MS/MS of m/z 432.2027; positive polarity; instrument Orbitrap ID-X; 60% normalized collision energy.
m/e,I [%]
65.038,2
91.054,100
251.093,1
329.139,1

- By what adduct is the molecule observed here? [M+H]+
- Candidate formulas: C16H35ClFN5OS2 (-0.3 ppm), C24H25N5O3 (-0.7 ppm), C15H31ClFN5O6 (+1.7 ppm), C21H34FNO3S2 (-2.3 ppm), C23H29NO7 (+2.4 ppm); 60 CHNOPSFCl formulas within 5 ppm
- Formula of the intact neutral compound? C24H25N5O3
- Diagnostic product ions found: 91.054 = benzyl/tropylium
- Connectivity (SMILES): COCCNC(=O)Cc1c(C)n(Cc2ccccc2)c2nc(-c3ccccc3)nn2c1=O
- Name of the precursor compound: 2-{4-BENZYL-5-METHYL-7-OXO-2-PHENYL-4H,7H-[1,2,4]TRIAZOLO[1,5-A]PYRIMIDIN-6-YL}-N-(2-METHOXYETHYL)ACETAMIDE
